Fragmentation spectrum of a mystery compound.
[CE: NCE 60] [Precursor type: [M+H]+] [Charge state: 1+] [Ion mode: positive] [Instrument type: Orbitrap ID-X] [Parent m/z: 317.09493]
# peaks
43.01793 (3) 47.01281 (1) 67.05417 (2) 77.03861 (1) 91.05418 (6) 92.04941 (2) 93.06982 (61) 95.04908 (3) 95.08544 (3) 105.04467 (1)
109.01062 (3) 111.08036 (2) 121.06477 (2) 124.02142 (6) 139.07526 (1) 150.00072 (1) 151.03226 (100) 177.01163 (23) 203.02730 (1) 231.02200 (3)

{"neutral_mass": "316.0882", "precursor_ion": "C16H17N2O3S+", "fragments": "231.02200 C11H7N2O2S+; 177.01163 C8H5N2OS+; 151.03226 C7H7N2S+; 93.06982 C7H9+; 91.05418 C7H7+", "formula": "C16H16N2O3S", "rdbe": "10", "groups": "carboxylic acid; amide; benzene ring; thiazole", "smiles": "CC1=CCC(C(=O)O)C(C(=O)Nc2nc3ccccc3s2)C1"}
